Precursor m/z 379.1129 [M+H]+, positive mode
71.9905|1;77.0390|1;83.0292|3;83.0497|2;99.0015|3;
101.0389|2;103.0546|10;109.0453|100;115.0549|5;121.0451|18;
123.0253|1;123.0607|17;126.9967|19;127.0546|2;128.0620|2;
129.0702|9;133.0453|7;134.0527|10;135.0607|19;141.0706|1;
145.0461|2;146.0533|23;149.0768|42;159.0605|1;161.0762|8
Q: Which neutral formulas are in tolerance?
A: C11H16F6N6S (-1.4 ppm), C18H19FN2O4S (+1.8 ppm), C10H16ClFN10O3 (-6.1 ppm), C14H15FN8O2S (+8.9 ppm); 153 CHNOPSFCl formulas within 10 ppm
Q: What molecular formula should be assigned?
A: C18H19FN2O4S
Q: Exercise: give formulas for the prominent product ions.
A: 149.0768 C10H10F+; 146.0533 C10H7F+; 109.0453 C7H6F+
Q: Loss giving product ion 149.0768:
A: C8H10N2O4S
Q: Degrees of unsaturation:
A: 10
Q: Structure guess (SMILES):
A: C1CC(C(=O)Nc2nc(C(=O)OCC)cs2)(c2cccc(F)c2)CCO1
Q: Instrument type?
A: Bruker timsTOF Pro 2
Q: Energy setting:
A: 60 eV
Q: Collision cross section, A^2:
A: 191.1
